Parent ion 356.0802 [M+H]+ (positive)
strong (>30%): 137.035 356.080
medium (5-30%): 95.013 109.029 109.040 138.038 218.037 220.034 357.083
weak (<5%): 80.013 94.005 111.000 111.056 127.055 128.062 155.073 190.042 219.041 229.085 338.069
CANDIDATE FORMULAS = C18H14ClN3O3 (+1.6 ppm), C14H20Cl2FNO4 (-6.8 ppm), C10H15F2N5O5S (-9.2 ppm), C15H15ClF5NO (-9.3 ppm); 114 CHNOPSFCl formulas within 10 ppm
FORMULA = C18H14ClN3O3
FRAGMENTS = 218.037 C12H9ClNO+; 137.035 C6H5N2O2+; 109.040 C5H5N2O+
SMILES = Cn1nc(C(=O)Nc2ccc(Oc3ccccc3Cl)cc2)ccc1=O
INSTRUMENT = Bruker timsTOF Pro 2
COLLISION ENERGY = stepped 20/40/60 eV
CCS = 188.8
